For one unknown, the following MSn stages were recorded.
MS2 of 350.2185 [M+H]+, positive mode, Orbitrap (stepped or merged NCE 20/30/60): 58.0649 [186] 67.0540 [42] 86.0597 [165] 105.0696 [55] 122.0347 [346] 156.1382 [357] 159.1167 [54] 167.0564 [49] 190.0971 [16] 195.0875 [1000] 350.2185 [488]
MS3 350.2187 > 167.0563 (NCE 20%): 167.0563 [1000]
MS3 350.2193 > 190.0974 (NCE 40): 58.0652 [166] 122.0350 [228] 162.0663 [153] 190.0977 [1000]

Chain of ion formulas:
C17H28N5O3+ -(C11H21NO)-> C6H7N4O2+
C17H28N5O3+ -(C7H16N2O2)-> C10H12N3O+
Question: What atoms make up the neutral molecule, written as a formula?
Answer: C17H27N5O3
Question: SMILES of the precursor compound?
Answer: CN(C)C(=O)Cn1ccc(NC(=O)N2CCC3(CCOCC3)CC2)n1
